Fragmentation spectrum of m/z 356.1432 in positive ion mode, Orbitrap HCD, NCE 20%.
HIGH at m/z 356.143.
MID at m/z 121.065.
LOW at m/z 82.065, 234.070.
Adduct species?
[M+H]+
exact_mass_neutral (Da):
355.1354
What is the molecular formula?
C19H21N3O2S
Product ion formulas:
121.065 C8H9O+
Write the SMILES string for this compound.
COc1cccc(CN2CCC(c3nnc(-c4ccsc4)o3)CC2)c1
